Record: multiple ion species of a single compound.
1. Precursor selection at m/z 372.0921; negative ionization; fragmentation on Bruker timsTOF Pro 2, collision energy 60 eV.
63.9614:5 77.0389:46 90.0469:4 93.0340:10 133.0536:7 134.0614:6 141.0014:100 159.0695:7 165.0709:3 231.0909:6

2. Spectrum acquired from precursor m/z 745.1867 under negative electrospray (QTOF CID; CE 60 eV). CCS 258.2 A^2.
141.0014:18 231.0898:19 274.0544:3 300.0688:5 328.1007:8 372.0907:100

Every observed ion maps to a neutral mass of 373.0994 from 372.0921 as [M-H]-; 373.0970 from 745.1867 as [2M-H]-.
formula	C19H19NO5S
fragments	from the [2M-H]- precursor, 372.0907 C19H18NO5S-; 328.1007 C18H18NO3S-; 300.0688 C16H14NO3S-; 274.0544 C14H12NO3S-; 141.0014 C6H5O2S-
smiles	OC(=O)C1CC(NC(=O)c2cccc(CS(=O)(=O)c3ccccc3)c2)C1
